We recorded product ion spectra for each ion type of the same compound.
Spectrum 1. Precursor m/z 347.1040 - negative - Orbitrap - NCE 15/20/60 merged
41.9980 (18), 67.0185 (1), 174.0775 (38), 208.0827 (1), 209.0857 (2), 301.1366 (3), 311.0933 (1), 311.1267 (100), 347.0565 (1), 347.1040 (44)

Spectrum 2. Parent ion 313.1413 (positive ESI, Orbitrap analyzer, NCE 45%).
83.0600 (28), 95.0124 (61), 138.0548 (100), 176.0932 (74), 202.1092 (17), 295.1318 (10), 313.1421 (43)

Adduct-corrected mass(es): 312.1346 from 347.1040 as [M+Cl]-; 312.1340 from 313.1413 as [M+H]+.
Question: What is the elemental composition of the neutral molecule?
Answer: C15H16N6O2
Question: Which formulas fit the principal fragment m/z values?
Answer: from the [M+H]+ precursor, 202.1092 C10H12N5+; 176.0932 C8H10N5+; 138.0548 C7H8NO2+; 95.0124 C5H3O2+; 83.0600 C4H7N2+
Question: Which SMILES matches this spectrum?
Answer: Cc1nccn1-c1cc(NCCNC(=O)c2ccco2)ncn1
